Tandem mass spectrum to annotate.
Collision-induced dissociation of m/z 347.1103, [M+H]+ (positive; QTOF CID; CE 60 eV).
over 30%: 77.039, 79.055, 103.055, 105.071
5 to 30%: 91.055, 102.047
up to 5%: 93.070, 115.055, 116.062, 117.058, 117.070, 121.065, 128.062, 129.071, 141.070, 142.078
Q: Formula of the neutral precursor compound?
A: C14H22N2O4S2
Q: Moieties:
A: sulfonamide; benzene ring
Q: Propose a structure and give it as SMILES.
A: CC(NS(=O)(=O)CC1CC1)c1cccc(S(=O)(=O)N(C)C)c1
